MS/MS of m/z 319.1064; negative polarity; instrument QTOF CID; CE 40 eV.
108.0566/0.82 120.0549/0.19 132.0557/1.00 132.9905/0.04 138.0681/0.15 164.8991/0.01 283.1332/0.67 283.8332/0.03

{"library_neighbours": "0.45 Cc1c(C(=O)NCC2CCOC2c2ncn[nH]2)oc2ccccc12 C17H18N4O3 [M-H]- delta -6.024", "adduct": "[M+Cl]-", "candidate_formulas": "C16H25ClS (+1.6 ppm), C8H21ClN6O3 (+2.2 ppm), C14H21FN2OS (+4.0 ppm), C13H23ClF2O2 (+5.4 ppm), C14H16N6O (-5.5 ppm); 24 CHNOPSFCl formulas within 10 ppm", "formula": "C14H16N6O", "smiles": "Cc1ccc(NCC2CCOC2c2ncn[nH]2)nc1C#N"}
